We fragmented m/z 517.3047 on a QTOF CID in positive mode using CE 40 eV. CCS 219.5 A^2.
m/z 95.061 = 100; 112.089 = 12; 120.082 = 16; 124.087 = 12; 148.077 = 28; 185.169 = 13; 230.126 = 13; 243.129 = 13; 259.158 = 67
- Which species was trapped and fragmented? [2M+H]+
- Anyone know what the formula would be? C14H18N4O
- Degree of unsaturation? 8
- Elucidated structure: Cn1cc(CNC(=O)C(CN)c2ccccc2)cn1
- Name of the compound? 3-amino-N-[(1-methyl-1H-pyrazol-4-yl)methyl]-2-phenylpropanamide
